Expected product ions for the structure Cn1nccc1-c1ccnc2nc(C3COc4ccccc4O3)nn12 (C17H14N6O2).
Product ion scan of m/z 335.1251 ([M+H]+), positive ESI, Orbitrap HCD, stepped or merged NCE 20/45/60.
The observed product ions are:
121.028	14
159.067	10
177.077	15
215.104	20
227.104	94
335.125	100
